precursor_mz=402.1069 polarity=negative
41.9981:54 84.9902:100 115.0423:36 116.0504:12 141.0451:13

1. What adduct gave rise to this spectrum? [M-H]-
2. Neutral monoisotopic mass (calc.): 403.1144
3. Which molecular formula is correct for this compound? C20H16F3N3O3
4. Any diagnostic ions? 41.9981 = cyanate
5. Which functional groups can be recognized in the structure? amide, lactam, benzene ring, indole, piperazine, trifluoromethyl
6. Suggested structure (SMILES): O=C1NCCN(C(=O)c2ccc3cc[nH]c3c2)C1c1ccc(OC(F)(F)F)cc1
7. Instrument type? Orbitrap ID-X
8. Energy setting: NCE 60
